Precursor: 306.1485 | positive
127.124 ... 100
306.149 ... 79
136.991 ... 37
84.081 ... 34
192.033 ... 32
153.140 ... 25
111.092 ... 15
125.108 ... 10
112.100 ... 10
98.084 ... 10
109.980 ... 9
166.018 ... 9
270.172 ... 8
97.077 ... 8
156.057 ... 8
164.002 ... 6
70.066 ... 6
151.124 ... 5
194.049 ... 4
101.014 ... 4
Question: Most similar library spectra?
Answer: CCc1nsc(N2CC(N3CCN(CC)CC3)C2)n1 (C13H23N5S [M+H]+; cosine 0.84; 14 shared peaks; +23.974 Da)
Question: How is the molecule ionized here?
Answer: [M+H]+
Question: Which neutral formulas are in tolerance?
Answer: C12H23N3O4S (+1.0 ppm), C15H20ClN5 (+1.6 ppm), C17H20FNO3 (-4.9 ppm), C8H22F2N5O3P (-5.3 ppm), C12H23F4NOS (-7.9 ppm); 29 CHNOPSFCl formulas within 10 ppm
Question: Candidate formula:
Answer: C15H20ClN5
Question: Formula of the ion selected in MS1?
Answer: C15H21ClN5+
Question: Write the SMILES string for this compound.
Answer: CCN1CCN(C2CN(c3ncc(C#N)cc3Cl)C2)CC1
Question: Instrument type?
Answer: Bruker timsTOF Pro 2
Question: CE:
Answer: stepped 20/40/60 eV
Question: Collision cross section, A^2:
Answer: 182.3
